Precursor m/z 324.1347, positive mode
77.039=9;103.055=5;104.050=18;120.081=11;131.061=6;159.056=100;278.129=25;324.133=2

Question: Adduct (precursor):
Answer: [M+H]+
Question: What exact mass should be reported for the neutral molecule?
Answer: 323.1270
Question: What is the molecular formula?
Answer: C18H17N3O3
Question: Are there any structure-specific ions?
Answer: 120.081 = phenylalanine immonium, 77.039 = phenyl
Question: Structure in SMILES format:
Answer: Cc1ccc2[nH]nc(C(=O)NC(Cc3ccccc3)C(=O)O)c2c1
Question: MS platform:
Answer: Bruker timsTOF Pro 2
Question: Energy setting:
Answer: 20/40/60 eV combined
Question: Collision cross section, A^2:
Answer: 172.5
